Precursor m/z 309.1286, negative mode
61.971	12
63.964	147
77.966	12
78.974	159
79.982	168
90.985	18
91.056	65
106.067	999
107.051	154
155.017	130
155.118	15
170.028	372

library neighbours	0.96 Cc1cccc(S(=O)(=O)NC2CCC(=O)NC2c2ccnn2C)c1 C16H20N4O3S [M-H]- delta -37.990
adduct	[M-H]-
formula	C15H22N2O3S
fragments	170.028 C7H8NO2S-, 106.067 C7H8N-, 79.982 H2NO2S-
smiles	Cc1cccc(S(=O)(=O)NC(C)C(=O)NC2CCCC2)c1
name	N-cyclopentyl-2-(3-methylbenzenesulfonamido)propanamide
instrument	Bruker timsTOF Pro 2
collision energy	60 eV
ccs	175.9
